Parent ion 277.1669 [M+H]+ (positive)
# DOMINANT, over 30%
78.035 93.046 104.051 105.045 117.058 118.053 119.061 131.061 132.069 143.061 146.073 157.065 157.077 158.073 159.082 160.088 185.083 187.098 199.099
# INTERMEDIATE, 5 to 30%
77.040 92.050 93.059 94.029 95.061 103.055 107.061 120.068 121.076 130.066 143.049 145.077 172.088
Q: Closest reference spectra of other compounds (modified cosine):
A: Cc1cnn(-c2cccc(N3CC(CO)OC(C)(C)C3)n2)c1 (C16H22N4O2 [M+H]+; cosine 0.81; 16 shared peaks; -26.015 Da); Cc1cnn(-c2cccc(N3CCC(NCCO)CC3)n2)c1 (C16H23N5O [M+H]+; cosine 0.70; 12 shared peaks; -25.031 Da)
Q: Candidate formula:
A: C14H20N4O2
Q: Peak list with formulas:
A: 158.073 C9H8N3+, 132.069 C8H8N2+, 131.061 C8H7N2+, 105.045 C6H5N2+, 78.035 C5H4N+
Q: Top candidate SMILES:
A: Cc1cnn(-c2cccc(N(CCO)CCCO)n2)c1
Q: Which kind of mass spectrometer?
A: Bruker timsTOF Pro 2
Q: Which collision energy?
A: 60 eV
Q: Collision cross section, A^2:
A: 163.4
